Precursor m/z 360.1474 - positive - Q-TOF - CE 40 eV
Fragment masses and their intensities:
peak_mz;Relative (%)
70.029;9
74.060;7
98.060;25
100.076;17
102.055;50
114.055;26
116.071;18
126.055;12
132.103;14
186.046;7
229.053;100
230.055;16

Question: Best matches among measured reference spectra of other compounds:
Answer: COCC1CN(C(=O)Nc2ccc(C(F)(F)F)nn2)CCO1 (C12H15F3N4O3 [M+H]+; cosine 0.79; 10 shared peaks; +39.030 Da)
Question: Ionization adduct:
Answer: [M+H]+
Question: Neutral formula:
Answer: C17H18FN5O3
Question: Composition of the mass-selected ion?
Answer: C17H19FN5O3+
Question: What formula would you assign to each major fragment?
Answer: 229.053 C11H6FN4O+; 132.103 C6H14NO2+; 126.055 C6H8NO2+; 116.071 C5H10NO2+; 114.055 C5H8NO2+; 102.055 C4H8NO2+; 100.076 C5H10NO+; 98.060 C5H8NO+
Question: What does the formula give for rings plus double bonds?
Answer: 11
Question: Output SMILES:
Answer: C(#N)c1c(F)cccc1-n1ccc(NC(=O)N2CCOC(COC)C2)n1
Question: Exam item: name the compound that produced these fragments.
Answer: N-[1-(2-cyano-3-fluorophenyl)-1H-pyrazol-3-yl]-2-(methoxymethyl)morpholine-4-carboxamide
